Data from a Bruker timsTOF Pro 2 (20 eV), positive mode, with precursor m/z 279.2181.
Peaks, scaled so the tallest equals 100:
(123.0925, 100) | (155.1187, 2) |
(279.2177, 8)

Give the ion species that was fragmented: [M+H]+
Formula: C15H26N4O
Which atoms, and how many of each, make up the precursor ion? C15H27N4O+
Substructure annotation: amide, tertiary amine, pyrazole
Deduced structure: C1CN(Cc2cn(C)nc2CC)CCCC1CC(N)=O
